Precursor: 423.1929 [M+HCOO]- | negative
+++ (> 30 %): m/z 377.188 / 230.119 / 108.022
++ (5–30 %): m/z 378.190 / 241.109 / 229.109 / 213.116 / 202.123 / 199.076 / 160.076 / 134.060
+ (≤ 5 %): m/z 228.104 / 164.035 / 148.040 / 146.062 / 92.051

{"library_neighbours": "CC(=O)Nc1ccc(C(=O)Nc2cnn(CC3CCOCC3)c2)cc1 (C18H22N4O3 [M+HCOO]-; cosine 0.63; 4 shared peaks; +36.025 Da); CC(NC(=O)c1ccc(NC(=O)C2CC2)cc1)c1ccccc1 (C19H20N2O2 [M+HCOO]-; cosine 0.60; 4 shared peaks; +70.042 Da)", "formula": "C23H26N2O3", "smiles": "Cc1ccc(C(=O)N2CCCC(C(=O)NCc3ccc4c(c3)COC4)C2)cc1", "instrument": "Bruker timsTOF Pro 2", "collision_energy": "40 eV", "ccs": "205.0"}
